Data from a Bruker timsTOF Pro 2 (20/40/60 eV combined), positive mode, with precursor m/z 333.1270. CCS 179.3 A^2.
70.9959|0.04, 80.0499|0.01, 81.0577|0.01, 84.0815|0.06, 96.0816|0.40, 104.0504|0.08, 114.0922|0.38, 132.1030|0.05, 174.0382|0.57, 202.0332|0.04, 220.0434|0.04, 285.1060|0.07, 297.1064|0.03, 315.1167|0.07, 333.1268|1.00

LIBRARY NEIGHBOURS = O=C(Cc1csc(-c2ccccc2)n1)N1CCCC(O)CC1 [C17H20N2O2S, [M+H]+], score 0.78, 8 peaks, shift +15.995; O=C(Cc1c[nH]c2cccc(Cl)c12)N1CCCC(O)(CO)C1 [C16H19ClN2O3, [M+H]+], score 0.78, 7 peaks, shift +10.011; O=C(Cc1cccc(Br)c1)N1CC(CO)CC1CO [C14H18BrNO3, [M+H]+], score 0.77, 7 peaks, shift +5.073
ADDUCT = [M+H]+
FORMULA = C17H20N2O3S
FRAGMENTS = 315.1167 C17H19N2O2S+; 174.0382 C10H8NS+; 114.0922 C6H12NO+; 104.0504 C7H6N+; 96.0816 C6H10N+
GROUPS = amide, alcohol, benzene ring, piperidine, thiazole
SMILES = C1CN(C(=O)Cc2csc(-c3ccccc3)n2)CC(O)(CO)C1
